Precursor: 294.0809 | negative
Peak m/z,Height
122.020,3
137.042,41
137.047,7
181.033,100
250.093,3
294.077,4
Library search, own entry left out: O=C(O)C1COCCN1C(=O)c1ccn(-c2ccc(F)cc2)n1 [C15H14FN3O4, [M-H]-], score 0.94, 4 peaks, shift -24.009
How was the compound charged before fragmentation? [M-H]-
Which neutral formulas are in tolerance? C8H16F3NO7 (+1.0 ppm), C14H17NO4S (+1.2 ppm), C12H19F2NOS2 (+1.9 ppm), C11H16ClF2N3O2 (-5.9 ppm); 38 CHNOPSFCl formulas within 10 ppm
Which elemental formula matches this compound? C14H17NO4S
Precursor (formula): C14H16NO4S-
Substructure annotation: carboxylic acid; amide; thioether; benzene ring; morpholine
Best-matching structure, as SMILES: CSCc1ccc(C(=O)N2CCOCC2C(=O)O)cc1
Instrument: Bruker timsTOF Pro 2
Which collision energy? stepped 20/40/60 eV
CCS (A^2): 173.9
